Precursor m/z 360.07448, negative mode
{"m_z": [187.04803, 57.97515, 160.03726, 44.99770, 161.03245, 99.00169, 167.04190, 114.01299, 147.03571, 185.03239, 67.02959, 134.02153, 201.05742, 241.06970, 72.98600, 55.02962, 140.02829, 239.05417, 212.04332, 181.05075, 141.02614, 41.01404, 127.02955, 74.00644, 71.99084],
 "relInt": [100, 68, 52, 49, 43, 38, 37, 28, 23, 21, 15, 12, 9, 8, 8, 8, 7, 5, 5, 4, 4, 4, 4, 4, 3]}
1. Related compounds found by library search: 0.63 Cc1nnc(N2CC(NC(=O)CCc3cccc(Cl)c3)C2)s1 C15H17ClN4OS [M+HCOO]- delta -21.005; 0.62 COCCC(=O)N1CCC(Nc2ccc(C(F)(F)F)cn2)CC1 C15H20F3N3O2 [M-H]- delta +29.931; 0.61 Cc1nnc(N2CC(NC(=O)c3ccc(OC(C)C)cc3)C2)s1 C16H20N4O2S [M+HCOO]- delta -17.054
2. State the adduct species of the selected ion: [M+HCOO]-
3. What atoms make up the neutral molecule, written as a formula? C12H12F3N5S
4. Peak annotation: 187.04803 C8H6F3N2-, 167.04190 C8H5F2N2-, 161.03245 C6H4F3N2-, 160.03726 C7H5F3N-, 114.01299 C3H4N3S-
5. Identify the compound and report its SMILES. Cc1nnc(N2CC(Nc3ccc(C(F)(F)F)cn3)C2)s1
6. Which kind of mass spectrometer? Orbitrap ID-X
7. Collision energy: 60% (normalized)
